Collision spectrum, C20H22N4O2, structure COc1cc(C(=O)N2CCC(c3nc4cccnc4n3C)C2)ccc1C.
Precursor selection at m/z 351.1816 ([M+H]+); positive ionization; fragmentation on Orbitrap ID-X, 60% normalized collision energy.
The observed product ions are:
149.059:100.0 C9H9O2+;
91.054:29.8 C7H7+;
139.075:21.8;
149.071:15.3;
109.064:5.9 C7H9O+;
121.064:4.7 C8H9O+;
95.049:4.2;
77.038:4.2 C6H5+;
119.060:4.0;
93.070:2.7 C7H9+;
106.041:2.0 C7H6O+
